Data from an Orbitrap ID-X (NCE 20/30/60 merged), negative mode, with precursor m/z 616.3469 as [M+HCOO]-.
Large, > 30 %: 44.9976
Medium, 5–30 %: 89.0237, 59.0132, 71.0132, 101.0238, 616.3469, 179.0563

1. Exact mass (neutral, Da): 571.3509
2. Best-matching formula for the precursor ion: C34H50NO9-
3. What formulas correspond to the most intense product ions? 179.0563 C6H11O6-, 101.0238 C4H5O3-, 89.0237 C3H5O3-, 71.0132 C3H3O2-, 59.0132 C2H3O2-, 44.9976 CHO2-
4. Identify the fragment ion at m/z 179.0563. C6H11O6-
5. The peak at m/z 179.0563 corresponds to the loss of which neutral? C28H39NO3
6. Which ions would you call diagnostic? 59.0132 = acetate or sugar cross-ring ion
7. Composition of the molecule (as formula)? C33H49NO7
8. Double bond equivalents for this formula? 10
9. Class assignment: Fluorenes
10. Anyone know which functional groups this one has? alcohol, secondary amine, glycoside, benzene ring, piperidine
11. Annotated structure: Cc1c(C(C)C2NCC(C)CC2O)ccc2c1CC1C2CC=C2CC(OC3OC(CO)C(O)C(O)C3O)CCC21C
12. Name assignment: Veratrosine
